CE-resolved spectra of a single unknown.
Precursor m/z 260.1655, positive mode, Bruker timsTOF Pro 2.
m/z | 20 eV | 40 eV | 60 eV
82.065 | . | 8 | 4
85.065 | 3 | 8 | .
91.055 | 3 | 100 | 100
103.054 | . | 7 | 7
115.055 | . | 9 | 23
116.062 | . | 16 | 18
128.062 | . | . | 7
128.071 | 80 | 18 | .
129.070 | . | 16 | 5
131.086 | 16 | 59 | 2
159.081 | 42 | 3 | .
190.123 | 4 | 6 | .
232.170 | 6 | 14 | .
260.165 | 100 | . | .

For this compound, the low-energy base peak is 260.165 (C16H22NO2+) and the high-energy base peak is 91.055 (C7H7+).
What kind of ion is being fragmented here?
[M+H]+
Identify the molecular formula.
C16H21NO2
Compound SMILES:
C(c1ccccc1)C1(C(=O)N2CCC(CO)C2)CC1
